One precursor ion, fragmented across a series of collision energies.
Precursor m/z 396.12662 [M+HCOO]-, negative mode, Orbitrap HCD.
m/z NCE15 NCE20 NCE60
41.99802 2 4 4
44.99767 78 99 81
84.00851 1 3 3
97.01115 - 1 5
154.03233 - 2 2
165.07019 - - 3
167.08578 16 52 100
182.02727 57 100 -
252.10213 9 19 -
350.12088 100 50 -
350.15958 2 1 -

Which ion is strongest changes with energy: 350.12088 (C21H20NO2S-) at the low end, 167.08578 (C13H11-) at the high end.
Q: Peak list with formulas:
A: 350.12088 C21H20NO2S-, 252.10213 C16H14NO2-, 182.02727 C8H8NO2S-, 167.08578 C13H11-
Q: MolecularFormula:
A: C21H21NO2S
Q: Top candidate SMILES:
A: Cc1ccsc1C(O)CNC(=O)C(c1ccccc1)c1ccccc1
